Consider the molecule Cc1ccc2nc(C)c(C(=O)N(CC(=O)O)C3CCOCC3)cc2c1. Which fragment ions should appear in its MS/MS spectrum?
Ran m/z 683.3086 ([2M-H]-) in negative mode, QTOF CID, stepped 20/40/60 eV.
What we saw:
**above 30% of base peak** 297.161 341.151
**5-30%** 156.082
**below 5%** 269.165 295.145
CCS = 256.3
